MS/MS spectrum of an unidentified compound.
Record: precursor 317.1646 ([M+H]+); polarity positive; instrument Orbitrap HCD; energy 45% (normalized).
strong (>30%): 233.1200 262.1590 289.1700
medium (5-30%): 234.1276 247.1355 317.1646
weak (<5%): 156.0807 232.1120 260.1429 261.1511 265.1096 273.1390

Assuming [M+H]+, subtracting the adduct gives 317.1646 - 1.0073 = 316.1573 Da for the neutral.
Candidates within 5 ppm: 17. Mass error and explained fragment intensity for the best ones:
C13H21F5N2O -0.3 ppm, 97%
C11H18F2N8O +0.5 ppm, 97%
C21H20N2O -0.8 ppm, 98%
C10H25FN4O4S -2.3 ppm, 44%
Equal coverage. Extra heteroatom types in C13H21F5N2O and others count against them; C21H20N2O stands (-0.8 ppm, RDBE 13).
MS2 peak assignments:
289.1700 C20H21N2+, loss of carbon monoxide (CO)
234.1276 C17H16N+, loss of C4H5NO
233.1200 C17H15N+, loss of C4H6NO
232.1120 C17H14N+, loss of C4H7NO
Here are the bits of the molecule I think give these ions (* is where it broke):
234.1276 *c1cc(-c2ccc(C)cc2C)nc2ccccc12
233.1200 *c1cc(-c2ccc(C)cc2C)nc2ccccc12
232.1120 *c1cc(-c2ccc(C)cc2C)nc2ccccc12
So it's Cc1ccc(-c2cc(C(=O)NC3CC3)c3ccccc3n2)c(C)c1, which fits C21H20N2O.
